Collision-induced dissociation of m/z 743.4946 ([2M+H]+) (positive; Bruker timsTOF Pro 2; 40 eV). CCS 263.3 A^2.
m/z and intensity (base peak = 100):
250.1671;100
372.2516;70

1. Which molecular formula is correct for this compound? C19H29N7O
2. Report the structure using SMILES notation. CNC(=O)c1nc(C)c(C)c(N2CCC(NCc3nc(C(C)C)c[nH]3)C2)n1
